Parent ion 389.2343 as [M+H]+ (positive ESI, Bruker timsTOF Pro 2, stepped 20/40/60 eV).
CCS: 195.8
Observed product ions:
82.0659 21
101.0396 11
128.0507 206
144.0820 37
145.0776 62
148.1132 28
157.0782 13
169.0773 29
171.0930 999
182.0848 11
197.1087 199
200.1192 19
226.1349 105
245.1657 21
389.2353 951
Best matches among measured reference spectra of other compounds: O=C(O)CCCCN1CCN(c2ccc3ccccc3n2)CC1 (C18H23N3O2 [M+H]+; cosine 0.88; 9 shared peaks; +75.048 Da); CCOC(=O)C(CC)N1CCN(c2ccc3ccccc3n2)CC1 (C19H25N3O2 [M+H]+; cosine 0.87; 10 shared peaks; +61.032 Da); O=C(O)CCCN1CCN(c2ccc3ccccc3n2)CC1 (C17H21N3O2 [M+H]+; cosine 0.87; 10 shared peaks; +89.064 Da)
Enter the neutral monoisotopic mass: 388.2263
Which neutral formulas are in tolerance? C24H28N4O (+1.8 ppm), C20H36O5S (-3.4 ppm), C16H32N6O3S (+3.5 ppm), C15H34ClFN4O4 (+4.5 ppm), C23H32O5 (+5.3 ppm); 54 CHNOPSFCl formulas within 10 ppm
Molecular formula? C24H28N4O
Annotation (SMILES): C(C(=O)Nc1c(C)cc(C)cc1C)N1CCN(c2ccc3ccccc3n2)CC1
Common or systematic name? 2-[4-(quinolin-2-yl)piperazin-1-yl]-N-(2,4,6-trimethylphenyl)acetamide
